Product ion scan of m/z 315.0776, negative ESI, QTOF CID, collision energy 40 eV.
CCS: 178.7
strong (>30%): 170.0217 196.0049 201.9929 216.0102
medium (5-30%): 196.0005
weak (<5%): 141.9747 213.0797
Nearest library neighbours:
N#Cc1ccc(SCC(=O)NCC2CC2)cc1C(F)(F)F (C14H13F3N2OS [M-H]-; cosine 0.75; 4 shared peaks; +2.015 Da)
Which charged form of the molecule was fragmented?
[M-H]-
From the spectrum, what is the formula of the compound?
C14H15F3N2OS
What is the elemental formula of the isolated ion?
C14H14F3N2OS-
What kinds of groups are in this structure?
amide; nitrile; thioether; benzene ring; trifluoromethyl
Suggested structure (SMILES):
CC(C)(C)NC(=O)CSc1ccc(C#N)c(C(F)(F)F)c1
Library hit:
N-tert-butyl-2-{[4-cyano-3-(trifluoromethyl)phenyl]sulfanyl}acetamide
